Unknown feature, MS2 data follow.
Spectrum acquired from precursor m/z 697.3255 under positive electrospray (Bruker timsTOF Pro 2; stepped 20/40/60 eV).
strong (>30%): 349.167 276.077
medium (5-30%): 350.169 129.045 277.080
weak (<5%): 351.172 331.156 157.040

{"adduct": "[2M+H]+", "formula": "C20H20N4O2", "smiles": "CCN(CC)C(=O)c1cccc(NC(=O)c2cnc3ccccc3n2)c1"}
